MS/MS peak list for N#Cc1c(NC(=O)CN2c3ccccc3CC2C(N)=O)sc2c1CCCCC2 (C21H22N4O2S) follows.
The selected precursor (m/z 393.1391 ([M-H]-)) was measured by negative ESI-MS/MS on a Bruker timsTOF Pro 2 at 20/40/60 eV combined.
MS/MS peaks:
130.0663, 3 (C9H8N-)
164.0542, 100 (C9H10NS-)
191.0654, 49 (C10H11N2S-)
201.0675, 51 (C11H9N2O2-)
393.1400, 62 (C21H21N4O2S-)
CCS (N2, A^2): 198.4
